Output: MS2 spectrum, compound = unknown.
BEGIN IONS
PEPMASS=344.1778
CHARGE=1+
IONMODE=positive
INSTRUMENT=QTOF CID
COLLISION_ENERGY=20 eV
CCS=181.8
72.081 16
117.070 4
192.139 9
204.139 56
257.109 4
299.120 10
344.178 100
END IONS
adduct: [M+H]+
neutral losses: C2H7N (dimethylamine or ethylamine) to 299.120, C4H9NO (morpholine) to 257.109
formula: C19H22FN3O2
smiles: CCN1CCOC(CNC(=O)c2ccncc2F)C1c1ccccc1
name: N-{[(2S,3S)-4-ethyl-3-phenylmorpholin-2-yl]methyl}-3-fluoropyridine-4-carboxamide
